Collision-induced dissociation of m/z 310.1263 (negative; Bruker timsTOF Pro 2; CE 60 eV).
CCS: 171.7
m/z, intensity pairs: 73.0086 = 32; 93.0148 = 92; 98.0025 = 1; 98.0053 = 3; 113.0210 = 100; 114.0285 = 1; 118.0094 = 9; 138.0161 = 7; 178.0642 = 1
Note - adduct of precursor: [M-H]-. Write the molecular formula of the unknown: C16H19F2NO3. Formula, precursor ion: C16H18F2NO3-. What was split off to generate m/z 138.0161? C9H16O3. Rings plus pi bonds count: 7. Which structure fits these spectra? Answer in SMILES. COC(=O)C1(NC(=O)c2ccc(F)c(F)c2)CCC(C)CC1.
